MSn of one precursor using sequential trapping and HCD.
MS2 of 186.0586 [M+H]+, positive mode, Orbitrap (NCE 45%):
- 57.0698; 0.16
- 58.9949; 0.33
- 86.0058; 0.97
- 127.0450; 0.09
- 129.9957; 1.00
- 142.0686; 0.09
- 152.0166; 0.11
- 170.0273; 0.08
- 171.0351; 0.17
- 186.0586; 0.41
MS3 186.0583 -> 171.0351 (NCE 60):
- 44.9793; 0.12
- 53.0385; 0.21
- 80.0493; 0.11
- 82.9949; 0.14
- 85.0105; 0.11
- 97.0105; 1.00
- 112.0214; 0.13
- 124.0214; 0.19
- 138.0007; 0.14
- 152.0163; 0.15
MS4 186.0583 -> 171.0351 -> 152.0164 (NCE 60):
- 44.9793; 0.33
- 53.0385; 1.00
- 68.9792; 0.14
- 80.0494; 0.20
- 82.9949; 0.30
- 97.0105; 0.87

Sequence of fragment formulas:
C8H12NO2S+ -(CH3)-> C7H9NO2S+ -(H3O)-> C7H6NOS+
FORMULA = C8H11NO2S
SMILES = CC(C)(C)c1ncsc1C(=O)O
NAME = 4-tert-butyl-1,3-thiazole-5-carboxylic acid
